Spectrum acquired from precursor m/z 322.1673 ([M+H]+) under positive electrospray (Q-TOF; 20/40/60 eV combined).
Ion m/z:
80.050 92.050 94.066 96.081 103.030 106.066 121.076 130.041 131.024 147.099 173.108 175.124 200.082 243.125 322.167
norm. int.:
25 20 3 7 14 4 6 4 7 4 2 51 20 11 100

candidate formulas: C17H24ClN3O (-2.4 ppm), C18H19N5O (+3.3 ppm), C9H22F3N5O4 (-7.4 ppm); 24 CHNOPSFCl formulas within 10 ppm
formula: C18H19N5O
groups: amide, tertiary amine, nitrile, pyridine, piperidine
name: 4-cyano-N-{1-[(pyridin-4-yl)methyl]piperidin-4-yl}pyridine-2-carboxamide
smiles: N#Cc1ccnc(C(=O)NC2CCN(Cc3ccncc3)CC2)c1
